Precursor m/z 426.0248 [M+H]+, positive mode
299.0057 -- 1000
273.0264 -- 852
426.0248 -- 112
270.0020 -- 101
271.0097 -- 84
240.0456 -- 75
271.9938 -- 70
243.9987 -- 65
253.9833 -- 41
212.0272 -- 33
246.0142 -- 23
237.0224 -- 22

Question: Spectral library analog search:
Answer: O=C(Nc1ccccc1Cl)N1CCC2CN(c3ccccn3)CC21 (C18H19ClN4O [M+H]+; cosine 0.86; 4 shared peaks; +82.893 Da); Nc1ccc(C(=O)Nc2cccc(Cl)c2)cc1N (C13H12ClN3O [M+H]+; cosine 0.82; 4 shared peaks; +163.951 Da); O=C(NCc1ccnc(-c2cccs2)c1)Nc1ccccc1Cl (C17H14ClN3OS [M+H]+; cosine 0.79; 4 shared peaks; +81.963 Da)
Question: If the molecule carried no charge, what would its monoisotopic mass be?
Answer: 425.0172
Question: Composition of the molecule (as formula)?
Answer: C19H12ClN5OS2
Question: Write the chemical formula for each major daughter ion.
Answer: 299.0057 C13H7N4OS2+, 273.0264 C12H9N4S2+
Question: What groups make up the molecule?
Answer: amide; nitrile; benzene ring; pyridine; thiophene; aryl chloride
Question: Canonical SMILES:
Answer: N#Cc1c(N)nc2sc(C(=O)Nc3ccc(Cl)cc3)c(N)c2c1-c1cccs1
Question: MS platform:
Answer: Orbitrap ID-X
Question: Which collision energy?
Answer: stepped or merged NCE 20/30/60
